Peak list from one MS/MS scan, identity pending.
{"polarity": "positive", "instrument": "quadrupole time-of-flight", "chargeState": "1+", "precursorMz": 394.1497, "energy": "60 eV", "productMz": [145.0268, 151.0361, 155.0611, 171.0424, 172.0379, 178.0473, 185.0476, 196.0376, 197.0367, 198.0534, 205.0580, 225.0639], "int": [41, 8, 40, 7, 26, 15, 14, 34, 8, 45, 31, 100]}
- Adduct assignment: [M+H]+
- Monoisotopic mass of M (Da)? 393.1413
- Molecular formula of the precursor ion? C18H19F3N5O2+
- Exercise: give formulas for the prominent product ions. 225.0639 C11H8F3N2+; 196.0376 C10H5F3N+; 145.0268 C7H4F3+
- What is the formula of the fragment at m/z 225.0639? C11H8F3N2+
- Assign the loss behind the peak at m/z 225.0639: C7H11N3O2
- Provide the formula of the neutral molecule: C18H18F3N5O2
- rdbe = 11
- Groups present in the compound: tertiary amine, benzene ring, morpholine, pyrazole, trifluoromethyl
- What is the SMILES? Cc1noc(C2COCCN2Cc2cnn(-c3ccc(C(F)(F)F)cc3)c2)n1
